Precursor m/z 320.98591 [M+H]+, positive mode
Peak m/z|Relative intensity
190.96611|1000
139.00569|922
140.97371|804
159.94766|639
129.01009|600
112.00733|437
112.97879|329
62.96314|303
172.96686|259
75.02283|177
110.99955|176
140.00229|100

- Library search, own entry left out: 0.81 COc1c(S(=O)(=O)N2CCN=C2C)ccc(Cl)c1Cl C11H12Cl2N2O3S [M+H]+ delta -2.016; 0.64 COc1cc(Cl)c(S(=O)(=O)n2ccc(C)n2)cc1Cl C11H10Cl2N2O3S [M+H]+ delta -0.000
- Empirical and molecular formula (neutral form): C11H10Cl2N2O3S
- Can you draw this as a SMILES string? COc1c(S(=O)(=O)n2cnc(C)c2)ccc(Cl)c1Cl
- Which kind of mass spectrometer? Orbitrap ID-X
- Energy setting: NCE 60
